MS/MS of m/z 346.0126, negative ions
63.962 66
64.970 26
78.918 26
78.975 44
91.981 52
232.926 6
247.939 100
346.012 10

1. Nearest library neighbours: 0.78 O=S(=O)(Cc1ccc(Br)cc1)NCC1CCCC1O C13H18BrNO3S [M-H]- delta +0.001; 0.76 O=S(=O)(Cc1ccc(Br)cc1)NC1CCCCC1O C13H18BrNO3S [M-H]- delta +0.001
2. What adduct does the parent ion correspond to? [M-H]-
3. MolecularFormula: C13H18BrNO3S
4. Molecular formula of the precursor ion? C13H17BrNO3S-
5. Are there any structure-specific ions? 78.918 = bromide
6. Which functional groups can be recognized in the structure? alcohol, sulfonamide, benzene ring, aryl bromide
7. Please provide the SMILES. O=S(=O)(Cc1ccc(Br)cc1)NCC1(O)CCCC1
8. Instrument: Bruker timsTOF Pro 2
9. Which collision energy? 40 eV
10. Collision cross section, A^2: 172.6
